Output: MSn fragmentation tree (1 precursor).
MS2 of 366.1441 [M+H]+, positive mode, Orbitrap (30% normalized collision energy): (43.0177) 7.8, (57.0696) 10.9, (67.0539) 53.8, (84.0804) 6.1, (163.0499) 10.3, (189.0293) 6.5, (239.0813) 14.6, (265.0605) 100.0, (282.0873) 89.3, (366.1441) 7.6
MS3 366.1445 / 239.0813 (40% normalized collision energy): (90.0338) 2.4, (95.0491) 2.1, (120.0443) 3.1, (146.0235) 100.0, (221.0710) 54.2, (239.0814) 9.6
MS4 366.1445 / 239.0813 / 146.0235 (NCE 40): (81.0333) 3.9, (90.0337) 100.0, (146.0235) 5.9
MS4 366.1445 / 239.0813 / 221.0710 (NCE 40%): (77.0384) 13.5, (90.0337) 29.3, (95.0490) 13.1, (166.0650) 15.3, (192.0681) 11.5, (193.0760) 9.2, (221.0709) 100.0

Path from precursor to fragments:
C20H20N3O4+, minus C6H9NO2 gives C14H11N2O2+, minus C6H7N gives C8H4NO2+
C20H20N3O4+, minus C6H9NO2 gives C14H11N2O2+, minus H2O gives C14H9N2O+
Formula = C20H19N3O4
Smiles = O=C(NC(CO)C1CC1)c1ccc2c(=O)n(-c3ccccc3)c(=O)[nH]c2c1
